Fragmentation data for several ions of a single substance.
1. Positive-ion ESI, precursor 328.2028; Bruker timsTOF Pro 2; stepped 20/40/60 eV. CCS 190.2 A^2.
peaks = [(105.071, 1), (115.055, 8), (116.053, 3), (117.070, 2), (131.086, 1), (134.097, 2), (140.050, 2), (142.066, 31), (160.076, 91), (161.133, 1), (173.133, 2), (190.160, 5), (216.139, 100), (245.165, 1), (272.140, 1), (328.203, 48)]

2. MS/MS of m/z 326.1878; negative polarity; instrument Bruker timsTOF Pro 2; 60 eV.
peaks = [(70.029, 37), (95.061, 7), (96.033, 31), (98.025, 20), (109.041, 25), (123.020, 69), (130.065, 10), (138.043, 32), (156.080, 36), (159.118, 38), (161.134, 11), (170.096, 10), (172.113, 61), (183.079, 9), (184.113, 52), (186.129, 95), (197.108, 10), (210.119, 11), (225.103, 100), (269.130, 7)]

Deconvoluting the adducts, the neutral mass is 327.1955 from 328.2028 as [M+H]+, 327.1951 from 326.1878 as [M-H]-.
Question: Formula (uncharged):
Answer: C19H25N3O2
Question: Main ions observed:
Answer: from the [M+H]+ precursor, 216.139 C14H18NO+; 190.160 C13H20N+; 160.076 C10H10NO+; 142.066 C10H8N+; 115.055 C9H7+
Question: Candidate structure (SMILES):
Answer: Cc1noc(C)c1NC(=O)N1CCc2ccc(C(C)(C)C)cc2C1
Question: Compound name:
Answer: 7-tert-butyl-N-(3,5-dimethyl-1,2-oxazol-4-yl)-1,2,3,4-tetrahydroisoquinoline-2-carboxamide
